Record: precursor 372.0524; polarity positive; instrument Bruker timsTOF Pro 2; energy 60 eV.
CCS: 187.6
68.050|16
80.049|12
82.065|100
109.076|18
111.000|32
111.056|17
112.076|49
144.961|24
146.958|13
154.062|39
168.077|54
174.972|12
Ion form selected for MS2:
[M+H]+
Which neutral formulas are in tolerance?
C13H7FN9O2P (+1.9 ppm), C15H15Cl2N3O4 (+3.1 ppm), C9H15ClF4N3O4P (+7.1 ppm); 152 CHNOPSFCl formulas within 10 ppm
Neutral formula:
C15H15Cl2N3O4
Assigned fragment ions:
168.077 C7H10N3O2+, 144.961 C6H3Cl2+, 112.076 C6H10NO+, 111.056 C5H7N2O+, 111.000 C6H4Cl+, 109.076 C6H9N2+, 82.065 C5H8N+, 68.050 C4H6N+
Compound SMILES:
c1(C2CCN(C(=O)COc3ccc(Cl)cc3Cl)CC2)n[nH]c(=O)o1
